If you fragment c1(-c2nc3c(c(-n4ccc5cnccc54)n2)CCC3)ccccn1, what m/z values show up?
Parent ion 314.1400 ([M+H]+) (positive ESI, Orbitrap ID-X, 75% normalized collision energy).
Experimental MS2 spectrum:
96.044 (int. 100), 196.087 (int. 45) (C12H10N3+), 78.034 (int. 38) (C5H4N+), 65.038 (int. 21), 105.045 (int. 19), 169.076 (int. 19), 156.068 (int. 16), 210.103 (int. 8), 92.049 (int. 6), 51.023 (int. 6), 314.142 (int. 5) (C19H16N5+), 194.072 (int. 4) (C12H8N3+), 119.060 (int. 4) (C7H7N2+), 273.115 (int. 4), 157.076 (int. 4), 183.092 (int. 4), 312.126 (int. 3), 168.069 (int. 3) (C11H8N2+), 208.088 (int. 3), 155.060 (int. 3)
